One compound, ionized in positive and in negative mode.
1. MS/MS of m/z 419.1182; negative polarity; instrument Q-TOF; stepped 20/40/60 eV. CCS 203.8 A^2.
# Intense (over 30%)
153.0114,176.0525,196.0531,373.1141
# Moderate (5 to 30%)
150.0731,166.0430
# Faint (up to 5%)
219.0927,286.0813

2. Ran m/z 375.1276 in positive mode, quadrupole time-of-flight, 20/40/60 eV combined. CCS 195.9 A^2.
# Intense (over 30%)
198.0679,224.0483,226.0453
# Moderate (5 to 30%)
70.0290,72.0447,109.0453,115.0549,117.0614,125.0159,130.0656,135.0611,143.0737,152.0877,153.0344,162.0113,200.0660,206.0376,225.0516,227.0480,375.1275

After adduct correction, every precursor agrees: 374.1200 from 419.1182 as [M+HCOO]-; 374.1203 from 375.1276 as [M+H]+.
Q: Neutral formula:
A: C20H20ClFN2O2
Q: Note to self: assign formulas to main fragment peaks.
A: from the [M+H]+ precursor, 224.0483 C11H11ClNO2+; 198.0679 C10H13ClNO+; 135.0611 C9H8F+; 72.0447 C3H6NO+; 70.0290 C3H4NO+
Q: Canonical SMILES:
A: c1(F)cccc(C2CC2NC(=O)N2CCOC(c3ccc(Cl)cc3)C2)c1
